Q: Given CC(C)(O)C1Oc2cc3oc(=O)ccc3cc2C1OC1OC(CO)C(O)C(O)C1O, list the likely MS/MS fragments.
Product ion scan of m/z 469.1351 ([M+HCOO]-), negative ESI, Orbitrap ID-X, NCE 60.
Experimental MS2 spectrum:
+++ (above 30% of base peak): [59.0135 [C2H3O2-], 71.0136 [C3H3O2-], 161.0243 [C9H5O3-], 185.0240 [C11H5O3-], 189.0188 [C10H5O4-], 203.0343 [C11H7O4-], 243.0652 [C14H11O4-]]
++ (5-30%): [44.9978 [CHO2-], 89.0242 [C3H5O3-], 175.0399 [C10H7O3-], 215.0704 [C13H11O3-]]
